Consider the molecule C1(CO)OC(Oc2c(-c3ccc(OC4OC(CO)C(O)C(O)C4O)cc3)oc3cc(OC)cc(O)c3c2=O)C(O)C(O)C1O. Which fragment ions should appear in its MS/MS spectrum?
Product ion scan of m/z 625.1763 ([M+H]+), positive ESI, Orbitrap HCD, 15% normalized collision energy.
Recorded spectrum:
#Mass,int [%],Ion
85.028,14,C4H5O2+
97.028,4,C5H5O2+
127.038,5,C6H7O3+
145.049,16,C6H9O4+
163.060,2,C6H11O5+
301.071,95,C16H13O6+
463.123,100,C22H23O11+
